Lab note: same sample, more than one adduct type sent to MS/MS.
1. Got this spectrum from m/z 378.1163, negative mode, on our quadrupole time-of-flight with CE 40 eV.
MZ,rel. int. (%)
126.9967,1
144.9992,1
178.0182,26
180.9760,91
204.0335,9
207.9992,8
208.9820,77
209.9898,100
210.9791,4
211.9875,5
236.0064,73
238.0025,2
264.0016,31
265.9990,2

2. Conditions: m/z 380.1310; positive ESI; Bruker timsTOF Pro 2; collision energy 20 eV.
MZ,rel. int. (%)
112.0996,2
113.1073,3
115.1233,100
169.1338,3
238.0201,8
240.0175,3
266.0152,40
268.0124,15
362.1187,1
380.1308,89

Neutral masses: 379.1236 from 378.1163 as [M-H]-; 379.1237 from 380.1310 as [M+H]+.
FORMULA: C17H22ClN5OS
FRAGMENTS: from the [M-H]- precursor, 264.0016 C11H7ClN3OS-; 236.0064 C10H7ClN3S-; 209.9898 C8H5ClN3S-; 178.0182 C8H5ClN3-
SMILES: CCN1CCN(C(=O)C(C)Sc2nnc(-c3ccc(Cl)cc3)[nH]2)CC1
